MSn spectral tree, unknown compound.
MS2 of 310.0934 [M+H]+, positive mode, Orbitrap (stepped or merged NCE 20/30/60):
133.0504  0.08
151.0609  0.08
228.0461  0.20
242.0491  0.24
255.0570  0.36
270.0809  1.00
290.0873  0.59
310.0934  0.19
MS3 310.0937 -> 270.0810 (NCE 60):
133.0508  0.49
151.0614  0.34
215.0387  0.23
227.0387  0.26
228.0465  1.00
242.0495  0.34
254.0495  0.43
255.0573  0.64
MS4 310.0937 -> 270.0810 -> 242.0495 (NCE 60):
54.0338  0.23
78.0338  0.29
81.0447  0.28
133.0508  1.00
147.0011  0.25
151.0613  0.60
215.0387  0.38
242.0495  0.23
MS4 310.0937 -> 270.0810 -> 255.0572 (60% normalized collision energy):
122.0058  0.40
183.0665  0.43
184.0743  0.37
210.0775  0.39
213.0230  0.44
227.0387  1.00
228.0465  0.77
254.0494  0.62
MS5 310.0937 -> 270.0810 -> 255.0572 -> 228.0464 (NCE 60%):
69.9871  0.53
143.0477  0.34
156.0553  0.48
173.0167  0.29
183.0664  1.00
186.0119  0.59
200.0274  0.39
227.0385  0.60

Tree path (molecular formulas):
C13H14F2N5S+ -(F2H2)-> C13H12N5S+ -(C2H4)-> C11H8N5S+
C13H14F2N5S+ -(F2H2)-> C13H12N5S+ -(CH3)-> C12H9N5S+ -(CHN)-> C11H8N4S+
1. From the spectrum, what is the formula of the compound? C13H13F2N5S
2. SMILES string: FC(F)c1c(Nc2ncnc3sc(CC)cc23)cnn1C
